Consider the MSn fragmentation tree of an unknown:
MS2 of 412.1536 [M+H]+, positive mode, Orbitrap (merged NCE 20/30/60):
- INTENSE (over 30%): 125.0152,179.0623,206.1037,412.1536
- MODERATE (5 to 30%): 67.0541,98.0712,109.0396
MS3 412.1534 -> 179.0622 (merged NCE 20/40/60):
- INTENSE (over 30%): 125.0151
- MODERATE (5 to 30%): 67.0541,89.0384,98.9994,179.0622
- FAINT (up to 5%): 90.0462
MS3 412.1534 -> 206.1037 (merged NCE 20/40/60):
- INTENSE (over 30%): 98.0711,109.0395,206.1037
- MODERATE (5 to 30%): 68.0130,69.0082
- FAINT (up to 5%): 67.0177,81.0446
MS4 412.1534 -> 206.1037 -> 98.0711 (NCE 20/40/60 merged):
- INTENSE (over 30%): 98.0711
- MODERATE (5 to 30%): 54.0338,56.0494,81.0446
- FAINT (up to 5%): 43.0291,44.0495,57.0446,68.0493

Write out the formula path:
C21H23ClN5O2+ -(C10H11N5O2)-> C11H12Cl+
C21H23ClN5O2+ -(C12H11ClO)-> C9H12N5O+ -(C5H4N2O)-> C4H8N3+
Q: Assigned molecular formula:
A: C21H22ClN5O2
Q: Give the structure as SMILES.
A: Cc1cc(NC(=O)C2(c3ccc(Cl)cc3)CCCC2)n(-c2nc(=O)cc(C)[nH]2)n1
